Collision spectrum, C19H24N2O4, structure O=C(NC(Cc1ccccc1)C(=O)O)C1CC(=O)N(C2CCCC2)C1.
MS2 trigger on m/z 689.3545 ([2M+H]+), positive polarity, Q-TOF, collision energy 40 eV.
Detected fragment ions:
98.0973: 6 C6H12N+, 231.1145: 8 C13H15N2O2+, 248.0924: 4 C13H14NO4+, 277.1196: 15 C14H17N2O4+
299.1768: 5 C18H23N2O2+, 345.1821: 100 C19H25N2O4+
Collision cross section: 250.5
